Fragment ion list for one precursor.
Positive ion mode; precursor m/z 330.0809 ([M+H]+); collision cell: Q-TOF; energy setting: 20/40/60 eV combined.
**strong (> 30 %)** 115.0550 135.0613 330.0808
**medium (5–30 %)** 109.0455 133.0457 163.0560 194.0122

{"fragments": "194.0122 C8H5ClN3O+, 163.0560 C10H8FO+, 135.0613 C9H8F+, 133.0457 C9H6F+, 109.0455 C7H6F+", "formula": "C17H13ClFN3O", "smiles": "O=C(Nc1nc2c(Cl)cccc2[nH]1)C1(c2ccccc2F)CC1"}
